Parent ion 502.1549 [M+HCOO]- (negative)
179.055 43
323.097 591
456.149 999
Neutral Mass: 457.1584
Formula: C20H27NO11
Class: Organic oxygen compounds > Organooxygen compounds > Carbohydrates and carbohydrate conjugates
Np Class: Amino acids and Peptides; Amino acid glycosides; Cyanogenic glycosides
Smiles: OC1C(CO)OC(OCC2OC(OC(C#N)c3ccccc3)C(O)C(O)C2O)C(O)C1O
Name: amygdalin
Reported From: Prunus armeniaca, Prunus persica, Prunus domestica, Prunus sibirica, among others
Instrument: Orbitrap ID-X
Collision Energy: 15% (normalized)
